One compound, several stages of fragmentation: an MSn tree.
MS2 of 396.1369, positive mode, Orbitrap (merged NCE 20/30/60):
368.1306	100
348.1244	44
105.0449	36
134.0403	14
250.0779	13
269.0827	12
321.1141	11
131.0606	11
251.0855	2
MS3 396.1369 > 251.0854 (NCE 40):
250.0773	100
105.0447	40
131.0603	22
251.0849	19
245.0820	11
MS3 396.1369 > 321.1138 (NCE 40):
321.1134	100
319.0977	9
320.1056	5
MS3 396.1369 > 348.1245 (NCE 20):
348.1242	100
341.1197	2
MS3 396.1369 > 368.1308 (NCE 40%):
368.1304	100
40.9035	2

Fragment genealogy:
C22H15FN7+ -(FHN2)-> C22H14N5+
C22H15FN7+ -(N2)-> C22H15FN5+
Adduct	[M+H]+
Formula	C22H14FN7
Smiles	Fc1ccccc1-c1nc(-c2cccnc2)ncc1-c1nnnn1-c1ccccc1
